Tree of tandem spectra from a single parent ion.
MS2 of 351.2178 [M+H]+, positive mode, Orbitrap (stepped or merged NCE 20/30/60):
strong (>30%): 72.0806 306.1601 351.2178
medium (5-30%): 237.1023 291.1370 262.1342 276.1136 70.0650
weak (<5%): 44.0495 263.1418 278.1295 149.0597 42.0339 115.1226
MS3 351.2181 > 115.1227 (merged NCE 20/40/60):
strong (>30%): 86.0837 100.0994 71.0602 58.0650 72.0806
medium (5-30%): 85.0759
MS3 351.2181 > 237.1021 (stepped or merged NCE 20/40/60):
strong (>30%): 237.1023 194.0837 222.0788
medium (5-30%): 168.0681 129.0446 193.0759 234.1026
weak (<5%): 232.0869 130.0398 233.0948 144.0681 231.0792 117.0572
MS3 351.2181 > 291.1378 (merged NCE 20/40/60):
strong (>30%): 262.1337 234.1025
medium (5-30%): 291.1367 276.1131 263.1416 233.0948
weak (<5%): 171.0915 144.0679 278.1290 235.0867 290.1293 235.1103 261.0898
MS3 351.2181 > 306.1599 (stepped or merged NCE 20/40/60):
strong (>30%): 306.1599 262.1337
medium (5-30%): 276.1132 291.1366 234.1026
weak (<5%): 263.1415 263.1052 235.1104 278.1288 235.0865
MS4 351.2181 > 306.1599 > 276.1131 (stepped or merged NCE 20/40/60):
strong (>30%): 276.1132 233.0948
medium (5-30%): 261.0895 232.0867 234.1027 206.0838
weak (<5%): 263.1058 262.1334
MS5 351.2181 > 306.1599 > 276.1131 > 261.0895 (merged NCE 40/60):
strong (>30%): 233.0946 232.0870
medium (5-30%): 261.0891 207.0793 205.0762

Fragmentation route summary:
C21H27N4O+ -(C15H12N2O)-> C6H15N2+
C21H27N4O+ -(C6H14N2)-> C15H13N2O+
C21H27N4O+ -(C3H10N)-> C18H17N3O+
C21H27N4O+ -(C2H7N)-> C19H20N3O+ -(C2H6)-> C17H14N3O+ -(CH3)-> C16H11N3O+
1. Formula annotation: C21H26N4O
2. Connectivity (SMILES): CCN(CCN(C)C)c1nc(-c2ccc(OC)cc2)nc2ccccc12
3. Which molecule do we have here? N-[2-(DIMETHYLAMINO)ETHYL]-N-ETHYL-2-(4-METHOXYPHENYL)QUINAZOLIN-4-AMINE
